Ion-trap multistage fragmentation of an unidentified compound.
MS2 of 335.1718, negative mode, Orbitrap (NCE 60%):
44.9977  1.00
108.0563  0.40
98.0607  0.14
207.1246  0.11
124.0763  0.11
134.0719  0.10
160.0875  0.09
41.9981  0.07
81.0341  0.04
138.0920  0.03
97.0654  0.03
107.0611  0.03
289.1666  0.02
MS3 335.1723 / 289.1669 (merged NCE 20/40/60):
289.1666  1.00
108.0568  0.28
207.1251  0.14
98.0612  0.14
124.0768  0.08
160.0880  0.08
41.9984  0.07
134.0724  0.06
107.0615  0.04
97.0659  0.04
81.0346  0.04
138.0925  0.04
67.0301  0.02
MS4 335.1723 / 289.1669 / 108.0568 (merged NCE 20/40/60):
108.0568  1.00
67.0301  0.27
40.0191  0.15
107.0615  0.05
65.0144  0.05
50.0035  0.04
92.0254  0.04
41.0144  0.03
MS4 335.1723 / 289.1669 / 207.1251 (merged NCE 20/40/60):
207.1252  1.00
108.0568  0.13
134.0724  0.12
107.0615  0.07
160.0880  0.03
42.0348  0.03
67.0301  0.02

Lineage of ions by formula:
C16H23N4O4-, minus CH2O2 gives C15H21N4O2-, minus C10H15NO2 gives C5H6N3-
C16H23N4O4-, minus CH2O2 gives C15H21N4O2-, minus C5H6O gives C10H15N4O-
1. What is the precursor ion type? [M+HCOO]-
2. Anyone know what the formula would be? C15H22N4O2
3. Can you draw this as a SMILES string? N(C(=O)C1CC1C)C1CCOCC1Nc1ccnc(C)n1
